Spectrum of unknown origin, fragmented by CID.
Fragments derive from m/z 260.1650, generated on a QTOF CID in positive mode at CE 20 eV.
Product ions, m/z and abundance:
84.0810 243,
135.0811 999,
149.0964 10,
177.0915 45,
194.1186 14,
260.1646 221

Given [M+H-H2O]+, one obtains M = 260.1650 + 17.0033 = 277.1683 Da.
A 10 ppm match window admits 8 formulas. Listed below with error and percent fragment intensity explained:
C9H23N7OS -0.7 ppm, 100%
C16H23NO3 +1.8 ppm, 100%
C11H24ClN5O +4.9 ppm, 100%
Coverage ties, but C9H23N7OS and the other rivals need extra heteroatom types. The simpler C16H23NO3 is right (+1.8 ppm; RDBE 6).
My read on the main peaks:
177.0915 C11H13O2+, loss of C5H9N
135.0811 C9H11O+, loss of C7H11NO
84.0810 C5H10N+, loss of C11H12O2
Match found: C16H23NO3 / COc1ccccc1C(C)CC(=O)NC1CC(C)(O)C1
